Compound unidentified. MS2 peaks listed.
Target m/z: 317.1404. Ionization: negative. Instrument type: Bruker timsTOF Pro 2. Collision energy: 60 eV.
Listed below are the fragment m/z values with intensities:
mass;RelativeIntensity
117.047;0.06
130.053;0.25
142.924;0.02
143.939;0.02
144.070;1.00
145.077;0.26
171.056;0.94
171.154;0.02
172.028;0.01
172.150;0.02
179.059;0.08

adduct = [M-H]-
fragments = 171.056 C10H7N2O-, 145.077 C9H9N2-, 144.070 C9H8N2-, 130.053 C8H6N2-, 117.047 C7H5N2-
formula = C19H18N4O
rdbe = 13
smiles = Cc1cc2cc(NC(=O)Cc3cn4cccc(C)c4n3)ccc2[nH]1
